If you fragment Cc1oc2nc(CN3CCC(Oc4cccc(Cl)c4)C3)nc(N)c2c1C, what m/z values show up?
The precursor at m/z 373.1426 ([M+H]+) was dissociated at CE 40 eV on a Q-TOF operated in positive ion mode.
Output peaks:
135.056	6.6
149.071	10.0 <C8H9N2O+>
176.082	100.0 <C9H10N3O+>
205.109	7.4 <C10H13N4O+>
245.140	2.1 <C13H17N4O+>
373.143	2.6 <C19H22ClN4O2+>
Ion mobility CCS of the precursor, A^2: 191.8
